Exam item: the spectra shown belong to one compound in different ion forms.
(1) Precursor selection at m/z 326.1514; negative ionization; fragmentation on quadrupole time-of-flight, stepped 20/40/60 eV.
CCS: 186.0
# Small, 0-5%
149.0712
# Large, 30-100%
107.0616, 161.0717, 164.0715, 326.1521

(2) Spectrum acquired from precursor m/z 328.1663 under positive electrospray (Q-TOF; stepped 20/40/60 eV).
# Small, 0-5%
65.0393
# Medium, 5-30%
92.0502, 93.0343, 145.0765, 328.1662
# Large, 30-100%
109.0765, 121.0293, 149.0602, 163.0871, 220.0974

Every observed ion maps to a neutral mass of 327.1587 from 326.1514 as [M-H]-; 327.1590 from 328.1663 as [M+H]+.
1. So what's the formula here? C18H21N3O3
2. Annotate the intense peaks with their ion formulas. from the [M-H]- precursor, 164.0715 C9H10NO2-; 161.0717 C9H9N2O-; 149.0712 C8H9N2O-; 107.0616 C6H7N2-
3. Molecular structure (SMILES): CCOc1ccc(C(=O)NCCC(=O)Nc2ccc(C)cn2)cc1
